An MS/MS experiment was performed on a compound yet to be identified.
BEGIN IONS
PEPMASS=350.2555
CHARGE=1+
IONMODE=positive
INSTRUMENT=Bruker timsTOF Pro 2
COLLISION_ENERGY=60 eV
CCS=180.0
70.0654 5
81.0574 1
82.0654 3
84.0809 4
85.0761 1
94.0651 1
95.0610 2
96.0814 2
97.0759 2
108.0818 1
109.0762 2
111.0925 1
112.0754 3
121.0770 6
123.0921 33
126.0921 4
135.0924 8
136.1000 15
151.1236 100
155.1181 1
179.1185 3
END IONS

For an [M+H]+ ion, the uncharged species has mass 350.2555 - 1.0073 = 349.2482 Da.
Q: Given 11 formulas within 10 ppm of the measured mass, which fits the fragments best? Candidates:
C18H31N5O2 +1.3 ppm, 99%
C16H30F3N5 +8.3 ppm, 88%
C13H29F2N9 -9.1 ppm, 88%
m/z 126.0921 unexplained by C16H30F3N5; explained by C18H31N5O2 as C7H12NO+.
Final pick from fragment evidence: C18H31N5O2, at +1.3 ppm, RDBE 6.
With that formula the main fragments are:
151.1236 C9H15N2+, loss of C9H17N3O2
136.1000 C8H12N2+, loss of C10H20N3O2
135.0924 C8H11N2+, loss of C10H21N3O2
126.0921 C7H12NO+, loss of C11H20N4O
123.0921 C7H11N2+, loss of C11H21N3O2
121.0770 C7H9N2+, loss of C11H23N3O2
112.0754 C6H10NO+, loss of C12H22N4O
84.0809 C5H10N+, loss of C13H22N4O2; tetrahydropyridinium (piperidine type)
70.0654 C4H8N+, loss of C14H24N4O2
What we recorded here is N-(2-aminoethyl)-1-[2-(3,5-diethyl-1-methyl-1H-pyrazol-4-yl)acetyl]piperidine-3-carboxamide, with formula C18H31N5O2 and SMILES CCc1nn(C)c(CC)c1CC(=O)N1CCCC(C(=O)NCCN)C1.
